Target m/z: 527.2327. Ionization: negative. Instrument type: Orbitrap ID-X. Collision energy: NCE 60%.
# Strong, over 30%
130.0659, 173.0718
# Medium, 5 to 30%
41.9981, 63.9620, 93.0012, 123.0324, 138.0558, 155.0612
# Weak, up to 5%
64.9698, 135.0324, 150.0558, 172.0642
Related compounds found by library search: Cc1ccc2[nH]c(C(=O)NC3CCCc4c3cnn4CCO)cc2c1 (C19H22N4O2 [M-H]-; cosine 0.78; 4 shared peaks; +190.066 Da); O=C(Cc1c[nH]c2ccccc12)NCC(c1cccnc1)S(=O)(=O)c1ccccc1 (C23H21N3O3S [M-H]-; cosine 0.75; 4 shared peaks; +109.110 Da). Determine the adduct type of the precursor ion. [M-H]-. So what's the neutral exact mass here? 528.2406. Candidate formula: C27H36N4O5S. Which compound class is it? Indolecarboxylic acids and derivatives. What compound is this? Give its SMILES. c1(C)c(C(=O)NCc2c(OC)cc(C)[nH]c2=O)c2ccccc2n1C(C)C1CCN(S(=O)(=O)CC)CC1.
